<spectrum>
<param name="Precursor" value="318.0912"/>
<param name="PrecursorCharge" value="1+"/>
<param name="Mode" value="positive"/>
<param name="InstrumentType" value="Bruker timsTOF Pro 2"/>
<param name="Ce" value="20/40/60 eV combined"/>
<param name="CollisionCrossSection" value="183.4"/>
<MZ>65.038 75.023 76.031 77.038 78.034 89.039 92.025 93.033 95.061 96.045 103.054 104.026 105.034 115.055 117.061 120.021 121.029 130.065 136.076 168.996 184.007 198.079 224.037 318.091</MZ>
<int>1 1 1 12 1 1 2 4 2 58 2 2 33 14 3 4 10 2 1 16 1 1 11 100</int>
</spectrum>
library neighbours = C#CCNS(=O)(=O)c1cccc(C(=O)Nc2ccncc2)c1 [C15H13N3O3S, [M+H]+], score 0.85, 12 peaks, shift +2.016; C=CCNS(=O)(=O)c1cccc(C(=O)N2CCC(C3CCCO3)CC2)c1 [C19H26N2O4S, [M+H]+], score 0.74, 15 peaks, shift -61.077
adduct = [M+H]+
neutral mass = 317.0834
formula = C15H15N3O3S
fragments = 224.037 C10H10NO3S+, 168.996 C7H5O3S+, 105.034 C7H5O+, 77.038 C6H5+
diagnostic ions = 105.034 = benzoyl, 77.038 = phenyl
smiles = C=CCNS(=O)(=O)c1cccc(C(=O)Nc2ccncc2)c1
